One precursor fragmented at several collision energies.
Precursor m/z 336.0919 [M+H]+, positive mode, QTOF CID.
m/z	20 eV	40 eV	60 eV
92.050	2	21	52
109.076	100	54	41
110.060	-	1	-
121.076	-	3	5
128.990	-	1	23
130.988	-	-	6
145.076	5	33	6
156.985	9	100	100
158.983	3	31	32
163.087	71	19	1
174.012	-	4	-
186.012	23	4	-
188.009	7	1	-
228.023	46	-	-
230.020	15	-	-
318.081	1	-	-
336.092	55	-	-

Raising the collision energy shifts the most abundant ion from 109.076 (C6H9N2+) to 156.985 (C7H3ClFO+).
What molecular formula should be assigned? C16H15ClFN3O2
Top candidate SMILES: Cc1ccc(NC(=O)CCNC(=O)c2ccc(Cl)cc2F)nc1
